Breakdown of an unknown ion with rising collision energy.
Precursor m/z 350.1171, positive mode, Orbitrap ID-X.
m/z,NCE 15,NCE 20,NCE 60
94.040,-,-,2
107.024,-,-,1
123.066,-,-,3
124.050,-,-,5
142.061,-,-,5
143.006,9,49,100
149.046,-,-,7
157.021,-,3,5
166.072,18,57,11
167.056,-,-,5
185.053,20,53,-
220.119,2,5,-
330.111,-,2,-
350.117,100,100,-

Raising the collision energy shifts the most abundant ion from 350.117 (C16H18ClFN5O+) to 143.006 (C7H5ClF+).
adduct: [M+H]+
fragments: 185.053 C10H11ClF+, 166.072 C6H8N5O+, 143.006 C7H5ClF+
formula: C16H17ClFN5O
smiles: CC(C)C(Nc1nc2c(cnn2C)c(=O)[nH]1)c1ccc(Cl)cc1F
